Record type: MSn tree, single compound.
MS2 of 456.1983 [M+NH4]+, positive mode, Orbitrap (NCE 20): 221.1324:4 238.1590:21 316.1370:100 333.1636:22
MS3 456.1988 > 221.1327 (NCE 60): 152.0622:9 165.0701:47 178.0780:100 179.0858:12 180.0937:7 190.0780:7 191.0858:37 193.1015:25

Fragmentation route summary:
C21H34N3O4S2+ -(C4H17N3O4S2)-> C17H17+
formula	C21H30N2O4S2
smiles	CC(CNS(=O)(=O)C(C)C)c1ccc(-c2ccc(CCNS(C)(=O)=O)cc2)cc1
name	Mibampator
